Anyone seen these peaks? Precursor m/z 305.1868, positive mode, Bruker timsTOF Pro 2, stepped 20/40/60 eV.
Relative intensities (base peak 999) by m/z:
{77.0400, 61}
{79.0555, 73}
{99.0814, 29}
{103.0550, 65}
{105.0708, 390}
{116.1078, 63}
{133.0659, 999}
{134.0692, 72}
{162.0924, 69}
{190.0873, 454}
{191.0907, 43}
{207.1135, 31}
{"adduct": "[M+H]+", "precursor_ion": "C17H25N2O3+", "fragments": "190.0873 C11H12NO2+; 162.0924 C10H12NO+; 133.0659 C9H9O+; 105.0708 C8H9+; 79.0555 C6H7+", "diagnostic_ions": "77.0400 = phenyl", "formula": "C17H24N2O3", "groups": "amide; benzene ring", "smiles": "Cc1cc(C)cc(C(=O)NCC(=O)NC2(C)CCOCC2)c1"}
